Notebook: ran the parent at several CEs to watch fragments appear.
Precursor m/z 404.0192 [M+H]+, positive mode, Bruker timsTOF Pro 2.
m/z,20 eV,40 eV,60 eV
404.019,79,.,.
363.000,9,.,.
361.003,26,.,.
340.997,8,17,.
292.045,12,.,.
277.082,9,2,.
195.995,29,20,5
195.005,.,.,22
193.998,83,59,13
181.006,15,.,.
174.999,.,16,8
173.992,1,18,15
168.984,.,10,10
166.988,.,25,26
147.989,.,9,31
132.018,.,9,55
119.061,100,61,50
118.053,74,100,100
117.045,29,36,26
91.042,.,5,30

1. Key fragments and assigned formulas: 193.998 C7H4ClF3N+; 173.992 C7H3ClF2N+
2. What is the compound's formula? C14H9ClF3N5O2S
3. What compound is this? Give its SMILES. O=S(=O)(Nc1ccc(Cl)c(C(F)(F)F)c1)c1cccc(-n2cnnn2)c1
4. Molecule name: N-[4-chloro-3-(trifluoromethyl)phenyl]-3-(1H-1,2,3,4-tetrazol-1-yl)benzene-1-sulfonamide
